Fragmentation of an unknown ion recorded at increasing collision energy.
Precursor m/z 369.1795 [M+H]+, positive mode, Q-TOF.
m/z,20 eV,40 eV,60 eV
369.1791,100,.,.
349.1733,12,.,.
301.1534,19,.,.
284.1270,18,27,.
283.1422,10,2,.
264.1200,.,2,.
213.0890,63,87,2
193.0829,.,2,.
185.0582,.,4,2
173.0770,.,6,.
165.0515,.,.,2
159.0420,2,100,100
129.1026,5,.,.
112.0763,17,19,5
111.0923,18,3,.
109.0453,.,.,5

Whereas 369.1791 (C19H24F3N2O2+) is the most intense fragment under gentle conditions, 159.0420 (C8H6F3+) prevails under harsh ones.
Q: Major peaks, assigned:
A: 349.1733 C19H23F2N2O2+; 301.1534 C15H20F3N2O+; 284.1270 C15H17F3NO+; 213.0890 C12H12F3+; 159.0420 C8H6F3+; 112.0763 C6H10NO+; 111.0923 C6H11N2+
Q: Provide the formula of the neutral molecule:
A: C19H23F3N2O2
Q: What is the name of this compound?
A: N-[2-(cyclopropylformamido)ethyl]-1-[3-(trifluoromethyl)phenyl]cyclopentane-1-carboxamide
Q: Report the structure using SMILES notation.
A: O=C(NCCNC(=O)C1(c2cccc(C(F)(F)F)c2)CCCC1)C1CC1
